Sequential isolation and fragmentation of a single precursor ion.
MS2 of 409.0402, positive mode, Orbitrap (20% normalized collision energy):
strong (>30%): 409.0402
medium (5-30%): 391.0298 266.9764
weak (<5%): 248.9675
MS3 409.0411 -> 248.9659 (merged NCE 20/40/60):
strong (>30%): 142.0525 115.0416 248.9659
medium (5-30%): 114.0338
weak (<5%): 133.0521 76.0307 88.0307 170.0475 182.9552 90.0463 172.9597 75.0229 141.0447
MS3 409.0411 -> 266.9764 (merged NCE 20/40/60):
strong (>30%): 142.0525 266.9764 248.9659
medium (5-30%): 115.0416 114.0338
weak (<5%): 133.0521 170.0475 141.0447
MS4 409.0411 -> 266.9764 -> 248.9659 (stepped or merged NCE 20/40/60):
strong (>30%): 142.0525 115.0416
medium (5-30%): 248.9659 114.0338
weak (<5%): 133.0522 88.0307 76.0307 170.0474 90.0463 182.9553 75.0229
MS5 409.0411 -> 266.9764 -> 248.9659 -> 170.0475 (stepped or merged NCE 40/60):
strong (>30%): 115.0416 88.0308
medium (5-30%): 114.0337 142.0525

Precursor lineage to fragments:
C18H14BrN6O+ -(C8H8N4)-> C10H6BrN2O+
Adduct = [M+H]+
Formula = C18H13BrN6O
Smiles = O=C(Nc1cn[nH]c1-c1ccccn1)c1ccn(-c2ccc(Br)cc2)n1
